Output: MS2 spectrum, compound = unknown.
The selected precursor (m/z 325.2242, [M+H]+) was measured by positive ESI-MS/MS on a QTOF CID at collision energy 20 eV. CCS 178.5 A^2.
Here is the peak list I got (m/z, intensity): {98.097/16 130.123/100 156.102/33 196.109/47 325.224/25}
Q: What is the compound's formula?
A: C16H28N4O3
Q: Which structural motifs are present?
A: methoxy, urea, piperidine
Q: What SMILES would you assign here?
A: COC1CN(C(=O)NCCCc2nc(C(C)C)no2)CCC1C
